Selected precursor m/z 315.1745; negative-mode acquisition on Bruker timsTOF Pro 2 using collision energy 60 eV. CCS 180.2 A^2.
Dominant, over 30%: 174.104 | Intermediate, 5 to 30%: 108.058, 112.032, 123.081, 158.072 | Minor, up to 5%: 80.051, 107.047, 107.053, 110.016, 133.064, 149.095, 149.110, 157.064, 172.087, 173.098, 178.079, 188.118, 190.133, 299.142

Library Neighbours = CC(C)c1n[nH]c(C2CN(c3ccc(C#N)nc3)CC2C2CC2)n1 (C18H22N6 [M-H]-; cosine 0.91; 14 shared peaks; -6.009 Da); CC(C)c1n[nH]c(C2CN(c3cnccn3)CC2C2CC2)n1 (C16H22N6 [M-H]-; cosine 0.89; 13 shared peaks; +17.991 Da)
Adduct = [M-H]-
Neutral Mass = 316.1812
Formula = C16H21FN6
Fragments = 174.104 C10H12N3-, 158.072 C9H8N3-, 112.032 C4H3FN3-, 110.016 C4HFN3-, 108.058 C5H6N3-
Smiles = CC(C)c1n[nH]c(C2CN(c3cc(F)ncn3)CC2C2CC2)n1
